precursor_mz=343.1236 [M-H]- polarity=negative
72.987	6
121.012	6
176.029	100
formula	C17H20N4O2S
fragments	176.029 C8H6N3S-
smiles	c1ccccc1-c1nnc(NC(=O)NC2(C3CCCCO3)CC2)s1
instrument	Bruker timsTOF Pro 2
collision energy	40 eV
ccs	191.7
